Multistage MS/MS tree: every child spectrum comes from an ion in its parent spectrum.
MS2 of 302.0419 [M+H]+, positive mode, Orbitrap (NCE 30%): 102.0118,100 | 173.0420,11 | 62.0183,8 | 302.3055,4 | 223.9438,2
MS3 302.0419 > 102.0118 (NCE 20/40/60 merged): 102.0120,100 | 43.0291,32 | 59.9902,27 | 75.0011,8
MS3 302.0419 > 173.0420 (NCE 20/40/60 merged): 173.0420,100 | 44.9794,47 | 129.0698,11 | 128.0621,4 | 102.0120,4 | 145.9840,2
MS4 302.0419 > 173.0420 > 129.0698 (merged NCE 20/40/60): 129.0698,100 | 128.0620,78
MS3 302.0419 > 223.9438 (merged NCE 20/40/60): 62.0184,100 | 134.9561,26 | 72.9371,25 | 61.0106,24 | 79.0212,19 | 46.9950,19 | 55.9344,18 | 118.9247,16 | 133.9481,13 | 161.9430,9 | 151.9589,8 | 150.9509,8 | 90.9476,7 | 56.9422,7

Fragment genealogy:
C14H12N3OS2+ -(C12H8OS)-> C2H4N3S+
C14H12N3OS2+ -(C3H3N3OS)-> C11H9S+ -(CS)-> C10H9+
formula	C14H11N3OS2
smiles	O=C(CSc1ccc2ccccc2c1)Nc1nncs1
